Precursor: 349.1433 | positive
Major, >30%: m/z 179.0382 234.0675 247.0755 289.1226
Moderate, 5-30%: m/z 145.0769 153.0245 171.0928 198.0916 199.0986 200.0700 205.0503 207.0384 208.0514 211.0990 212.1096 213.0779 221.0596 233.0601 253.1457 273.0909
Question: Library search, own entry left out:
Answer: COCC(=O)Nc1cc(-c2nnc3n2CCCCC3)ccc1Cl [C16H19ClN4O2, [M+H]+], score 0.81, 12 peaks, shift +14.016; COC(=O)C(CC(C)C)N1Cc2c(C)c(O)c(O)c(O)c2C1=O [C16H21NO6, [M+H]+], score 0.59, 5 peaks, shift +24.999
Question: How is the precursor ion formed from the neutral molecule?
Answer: [M+H]+
Question: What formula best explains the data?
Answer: C17H21ClN4O2
Question: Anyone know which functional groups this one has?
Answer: amide; methoxy; benzene ring; aryl chloride
Question: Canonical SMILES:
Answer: C1CCCCn2c1nnc2-c1ccc(Cl)c(NC(=O)C(C)OC)c1
Question: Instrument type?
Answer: Bruker timsTOF Pro 2
Question: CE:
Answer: 60 eV
Question: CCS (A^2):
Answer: 184.8
